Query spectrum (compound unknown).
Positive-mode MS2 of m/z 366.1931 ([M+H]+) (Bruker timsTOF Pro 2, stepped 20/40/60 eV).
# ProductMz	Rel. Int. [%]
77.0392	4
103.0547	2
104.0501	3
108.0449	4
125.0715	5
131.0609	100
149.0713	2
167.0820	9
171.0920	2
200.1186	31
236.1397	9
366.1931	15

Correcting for [M+H]+, the parent compound comes out at 366.1931 - 1.0073 = 365.1858 Da.
Mass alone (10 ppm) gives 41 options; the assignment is C20H23N5O2, error +1.8 ppm, RDBE 12.
Diagnostic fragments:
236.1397 C12H18N3O2+, loss of C8H6N2
200.1186 C12H14N3+, loss of C8H10N2O2
167.0820 C8H11N2O2+, loss of C12H13N3
131.0609 C8H7N2+, loss of C12H17N3O2
125.0715 C6H9N2O+, loss of C14H15N3O
108.0449 C6H6NO+, loss of C14H18N4O
77.0392 C6H5+, loss of C14H19N5O2; phenyl
Compound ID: N-{[4-({1-[(1H-indazol-7-yl)methyl]pyrrolidin-3-yl}oxy)pyridin-2-yl]methyl}acetamide; molecular formula C20H23N5O2; SMILES c1n[nH]c2c(CN3CCC(Oc4ccnc(CNC(C)=O)c4)C3)cccc12
